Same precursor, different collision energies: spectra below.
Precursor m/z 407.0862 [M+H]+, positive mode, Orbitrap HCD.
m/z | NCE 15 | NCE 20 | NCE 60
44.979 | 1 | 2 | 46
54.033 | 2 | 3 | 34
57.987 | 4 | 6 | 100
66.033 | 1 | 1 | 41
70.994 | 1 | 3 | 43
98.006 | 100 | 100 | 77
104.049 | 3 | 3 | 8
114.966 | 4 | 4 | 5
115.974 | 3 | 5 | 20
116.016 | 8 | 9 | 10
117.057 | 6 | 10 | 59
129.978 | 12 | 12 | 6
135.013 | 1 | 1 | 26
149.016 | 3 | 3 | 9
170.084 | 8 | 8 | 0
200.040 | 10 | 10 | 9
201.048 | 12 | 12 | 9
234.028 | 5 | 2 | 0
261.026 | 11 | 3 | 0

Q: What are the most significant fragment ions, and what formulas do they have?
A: 261.026 C11H9N4S2+; 115.974 C4H4S2+; 70.994 C3H3S+; 44.979 CHS+
Q: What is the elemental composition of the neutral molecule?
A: C18H14N8S2
Q: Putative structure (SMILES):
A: C(#CCSc1nnn(-c2ccccc2)n1)CSc1nnn(-c2ccccc2)n1
